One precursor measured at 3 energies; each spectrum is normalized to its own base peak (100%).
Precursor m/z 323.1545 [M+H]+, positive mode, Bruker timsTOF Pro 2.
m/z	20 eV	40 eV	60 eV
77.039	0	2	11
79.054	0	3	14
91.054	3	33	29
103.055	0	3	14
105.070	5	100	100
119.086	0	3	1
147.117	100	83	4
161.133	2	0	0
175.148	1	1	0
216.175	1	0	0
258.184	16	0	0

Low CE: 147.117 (C11H15+) most intense. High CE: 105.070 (C8H9+) most intense.
Major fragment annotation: 147.117 C11H15+; 105.070 C8H9+; 103.055 C8H7+; 91.054 C7H7+; 79.054 C6H7+; 77.039 C6H5+
Determine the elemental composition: C15H22N4O2S
In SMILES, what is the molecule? O=S(=O)(Cc1ccc(CC(C)C)cc1)C(C)c1nnnn1C
